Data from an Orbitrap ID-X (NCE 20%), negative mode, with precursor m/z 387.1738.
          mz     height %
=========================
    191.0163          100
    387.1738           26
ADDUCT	[M-H]-
CANDIDATE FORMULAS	C16H29ClN6OS (-0.3 ppm), C21H28N2O3S (-2.5 ppm), C19H22F2N6O (-3.2 ppm), C21H25FN2O4 (+3.2 ppm); 49 CHNOPSFCl formulas within 5 ppm
FORMULA	C21H28N2O3S
PRECURSOR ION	C21H27N2O3S-
SMILES	CCCCC1CCC(C(=O)NNS(=O)(=O)c2ccc3ccccc3c2)CC1
